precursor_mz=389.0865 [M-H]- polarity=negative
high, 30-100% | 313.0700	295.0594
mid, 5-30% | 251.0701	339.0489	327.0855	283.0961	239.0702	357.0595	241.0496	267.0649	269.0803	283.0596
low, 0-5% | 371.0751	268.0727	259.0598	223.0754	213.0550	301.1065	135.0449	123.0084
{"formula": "C19H18O9", "class": "Phenylpropanoids and polyketides > Depsides and depsidones", "smiles": "COCc1c(O)c(C(=O)O)c(C)c2c1OC(=O)c1c(C)cc(O)c(CO)c1O2", "instrument": "Orbitrap ID-X", "collision_energy": "NCE 30"}
